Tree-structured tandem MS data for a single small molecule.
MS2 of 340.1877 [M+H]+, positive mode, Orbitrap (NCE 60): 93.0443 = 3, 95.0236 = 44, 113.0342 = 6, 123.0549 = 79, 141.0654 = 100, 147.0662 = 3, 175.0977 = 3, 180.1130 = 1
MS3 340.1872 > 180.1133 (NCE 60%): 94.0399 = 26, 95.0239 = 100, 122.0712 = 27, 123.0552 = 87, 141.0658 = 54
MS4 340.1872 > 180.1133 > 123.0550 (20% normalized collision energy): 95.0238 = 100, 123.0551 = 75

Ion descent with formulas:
C17H22N7O+ -(C8H8N4)-> C9H14N3O+ -(C3H7N)-> C6H7N2O+
1. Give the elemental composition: C17H21N7O
2. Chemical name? (1-ethyl-1H-pyrazol-3-yl)(4-[1,2,4]triazolo[4,3-a]pyridin-3-yl-1,4-diazepan-1-yl)methanone
3. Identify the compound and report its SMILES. CCn1ccc(C(=O)N2CCCN(c3nnc4ccccn34)CC2)n1
